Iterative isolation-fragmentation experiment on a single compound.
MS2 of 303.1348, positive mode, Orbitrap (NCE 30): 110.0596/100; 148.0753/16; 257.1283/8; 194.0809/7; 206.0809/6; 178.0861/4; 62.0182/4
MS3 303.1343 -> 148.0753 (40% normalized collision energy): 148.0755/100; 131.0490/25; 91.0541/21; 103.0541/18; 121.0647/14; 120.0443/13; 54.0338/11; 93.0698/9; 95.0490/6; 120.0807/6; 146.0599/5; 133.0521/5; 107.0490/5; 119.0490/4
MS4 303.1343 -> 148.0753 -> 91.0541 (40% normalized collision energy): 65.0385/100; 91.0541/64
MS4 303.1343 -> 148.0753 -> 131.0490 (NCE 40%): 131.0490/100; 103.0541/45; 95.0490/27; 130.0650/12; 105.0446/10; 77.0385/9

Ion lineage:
C16H19N2O4+ -(C7H9NO3)-> C9H10NO+ -(C2H3NO)-> C7H7+
C16H19N2O4+ -(C7H9NO3)-> C9H10NO+ -(H3N)-> C9H7O+
Identify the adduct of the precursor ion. [M+H]+
Anyone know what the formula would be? C16H18N2O4
Translate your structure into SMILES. Cc1nc(CN2CCOc3ccccc3C2C(=O)O)oc1C
